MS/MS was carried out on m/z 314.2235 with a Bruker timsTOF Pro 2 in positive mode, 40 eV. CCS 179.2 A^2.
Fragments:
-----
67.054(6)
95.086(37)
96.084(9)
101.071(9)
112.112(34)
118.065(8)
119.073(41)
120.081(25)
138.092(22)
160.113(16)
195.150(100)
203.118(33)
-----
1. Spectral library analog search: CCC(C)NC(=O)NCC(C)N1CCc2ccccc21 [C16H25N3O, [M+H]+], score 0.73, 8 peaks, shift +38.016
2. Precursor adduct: [M+H]+
3. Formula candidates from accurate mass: C19H27N3O (+2.6 ppm), C18H32ClNO (-3.3 ppm), C9H25F2N9O (+3.9 ppm), C13H29F2N3O3 (-4.7 ppm), C16H31N3OS (-8.2 ppm); 11 CHNOPSFCl formulas within 10 ppm
4. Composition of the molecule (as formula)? C19H27N3O
5. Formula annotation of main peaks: 195.150 C11H19N2O+; 119.073 C8H9N+; 95.086 C7H11+
6. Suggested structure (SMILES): CC(CNC(=O)N1CCCC2(CC2)C1)N1CCc2ccccc21
